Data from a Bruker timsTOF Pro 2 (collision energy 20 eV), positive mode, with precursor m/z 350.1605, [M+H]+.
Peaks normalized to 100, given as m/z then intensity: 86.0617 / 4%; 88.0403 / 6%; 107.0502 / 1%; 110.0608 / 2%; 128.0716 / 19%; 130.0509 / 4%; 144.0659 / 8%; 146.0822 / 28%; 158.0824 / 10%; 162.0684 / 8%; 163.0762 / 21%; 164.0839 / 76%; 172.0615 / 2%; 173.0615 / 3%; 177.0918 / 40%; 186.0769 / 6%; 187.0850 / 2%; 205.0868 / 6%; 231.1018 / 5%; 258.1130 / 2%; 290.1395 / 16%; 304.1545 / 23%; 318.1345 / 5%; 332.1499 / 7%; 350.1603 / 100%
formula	C18H23NO6
smiles	CC=Cc1ccc(OCC(=O)N2CCOC(CC(=O)O)C2)c(OC)c1
